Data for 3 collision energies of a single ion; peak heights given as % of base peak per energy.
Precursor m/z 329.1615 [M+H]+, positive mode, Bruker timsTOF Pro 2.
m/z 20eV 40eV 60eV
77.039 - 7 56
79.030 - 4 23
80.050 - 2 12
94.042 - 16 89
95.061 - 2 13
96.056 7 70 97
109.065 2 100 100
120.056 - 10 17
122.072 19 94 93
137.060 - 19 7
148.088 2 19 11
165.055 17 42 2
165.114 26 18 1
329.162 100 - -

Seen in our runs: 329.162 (C17H21N4O3+) tops the low-energy scan, 109.065 (C7H9O+) tops the high-energy scan.
- Formula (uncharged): C17H20N4O3
- Structure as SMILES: COc1cccc(C(C(=O)O)N2CCN(c3ncccn3)CC2)c1
